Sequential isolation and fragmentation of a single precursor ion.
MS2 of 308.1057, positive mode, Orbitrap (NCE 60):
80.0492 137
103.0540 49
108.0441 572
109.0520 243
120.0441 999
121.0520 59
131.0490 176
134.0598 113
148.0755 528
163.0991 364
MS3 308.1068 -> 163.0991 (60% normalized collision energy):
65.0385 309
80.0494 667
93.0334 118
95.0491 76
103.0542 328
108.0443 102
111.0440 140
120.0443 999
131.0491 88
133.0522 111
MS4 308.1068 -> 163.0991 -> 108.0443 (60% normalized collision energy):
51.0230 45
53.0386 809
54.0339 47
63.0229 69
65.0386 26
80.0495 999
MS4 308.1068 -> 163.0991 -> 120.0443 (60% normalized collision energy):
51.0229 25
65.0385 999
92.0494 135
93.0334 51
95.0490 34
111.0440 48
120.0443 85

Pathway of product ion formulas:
C14H18N3O3S+ -(C4H5N2O2S)-> C10H13NO+ -(C4H7)-> C6H6NO+
C14H18N3O3S+ -(C4H5N2O2S)-> C10H13NO+ -(C3H7)-> C7H6NO+
Q: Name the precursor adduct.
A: [M+H]+
Q: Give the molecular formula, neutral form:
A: C14H17N3O3S
Q: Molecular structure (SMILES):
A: CCC1CN(S(=O)(=O)c2cn(C)cn2)c2ccccc2O1
Q: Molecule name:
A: 2-ethyl-4-[(1-methyl-1H-imidazol-4-yl)sulfonyl]-3,4-dihydro-2H-1,4-benzoxazine
